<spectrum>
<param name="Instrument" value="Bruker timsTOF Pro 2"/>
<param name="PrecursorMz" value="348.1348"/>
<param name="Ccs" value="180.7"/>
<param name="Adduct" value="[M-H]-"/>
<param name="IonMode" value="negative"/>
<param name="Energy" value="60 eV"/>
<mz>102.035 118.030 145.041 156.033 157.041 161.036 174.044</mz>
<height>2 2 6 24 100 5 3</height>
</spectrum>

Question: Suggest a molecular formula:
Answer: C20H19N3O3
Question: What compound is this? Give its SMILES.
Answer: CC1Cc2ccccc2CN1C(=O)Cn1c(=O)[nH]c2ccccc2c1=O
